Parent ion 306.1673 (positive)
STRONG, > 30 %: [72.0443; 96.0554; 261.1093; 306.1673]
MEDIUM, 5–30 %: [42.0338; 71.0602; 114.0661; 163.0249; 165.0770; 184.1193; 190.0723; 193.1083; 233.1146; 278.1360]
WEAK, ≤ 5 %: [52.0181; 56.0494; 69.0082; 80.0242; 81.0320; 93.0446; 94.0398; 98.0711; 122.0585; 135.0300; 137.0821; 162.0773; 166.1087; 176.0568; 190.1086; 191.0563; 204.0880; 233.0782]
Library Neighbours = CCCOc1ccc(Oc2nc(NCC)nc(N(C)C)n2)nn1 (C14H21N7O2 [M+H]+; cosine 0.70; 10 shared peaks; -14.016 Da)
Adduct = [M+H]+
Formula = C13H19N7O2
Fragments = 261.1093 C11H13N6O2+; 184.1193 C7H14N5O+; 165.0770 C7H9N4O+
Rdbe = 8
Smiles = CCOc1ccc(Oc2nc(N(C)C)nc(N(C)C)n2)nn1
Instrument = Orbitrap ID-X, MSn scans merged into one pseudo-MS2
Collision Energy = stepped or merged NCE 20/30/40/60
